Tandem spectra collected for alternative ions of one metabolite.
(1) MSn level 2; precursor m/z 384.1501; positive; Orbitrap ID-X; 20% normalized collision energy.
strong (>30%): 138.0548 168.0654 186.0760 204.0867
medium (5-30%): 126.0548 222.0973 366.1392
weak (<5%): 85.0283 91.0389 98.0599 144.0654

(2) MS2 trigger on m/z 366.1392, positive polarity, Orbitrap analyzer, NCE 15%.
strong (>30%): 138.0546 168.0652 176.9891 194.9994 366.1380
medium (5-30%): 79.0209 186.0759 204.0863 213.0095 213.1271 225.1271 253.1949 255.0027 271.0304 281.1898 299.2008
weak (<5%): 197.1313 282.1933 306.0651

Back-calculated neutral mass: 383.1428 from 384.1501 as [M+H]+, 383.1425 from 366.1392 as [M+H-H2O]+.
Q: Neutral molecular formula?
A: C14H25NO11
Q: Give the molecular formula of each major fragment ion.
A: from the [M+H-H2O]+ precursor, 204.0863 C8H14NO5+, 186.0759 C8H12NO4+, 168.0652 C8H10NO3+, 138.0546 C7H8NO2+
Q: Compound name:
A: N-acetyllactosamine
Q: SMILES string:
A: C(O)C1OC(O)C(NC(C)=O)C(O)C1OC1OC(CO)C(O)C(O)C1O
